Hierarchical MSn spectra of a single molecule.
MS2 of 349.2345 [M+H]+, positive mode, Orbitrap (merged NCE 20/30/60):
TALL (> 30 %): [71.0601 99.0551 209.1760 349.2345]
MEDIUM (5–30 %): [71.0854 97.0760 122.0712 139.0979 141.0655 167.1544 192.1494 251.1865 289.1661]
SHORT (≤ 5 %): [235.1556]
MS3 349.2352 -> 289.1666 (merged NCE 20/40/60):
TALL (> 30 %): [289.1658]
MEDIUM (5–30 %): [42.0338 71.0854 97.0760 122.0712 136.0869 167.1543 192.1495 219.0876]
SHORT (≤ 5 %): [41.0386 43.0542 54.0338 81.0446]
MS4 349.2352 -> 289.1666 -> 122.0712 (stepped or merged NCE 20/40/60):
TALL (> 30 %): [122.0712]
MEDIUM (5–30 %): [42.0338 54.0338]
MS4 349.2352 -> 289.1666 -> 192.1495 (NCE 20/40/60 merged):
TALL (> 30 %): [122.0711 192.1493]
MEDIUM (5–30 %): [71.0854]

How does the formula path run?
C17H29N6O2+ -(C2H8N2)-> C15H21N4O2+ -(C9H13NO2)-> C6H8N3+
C17H29N6O2+ -(C2H8N2)-> C15H21N4O2+ -(C4H3NO2)-> C11H18N3+
Give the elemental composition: C17H28N6O2. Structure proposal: CCCCCn1nc(C)c(C=NNC(=O)CC2NCCNC2=O)c1C.
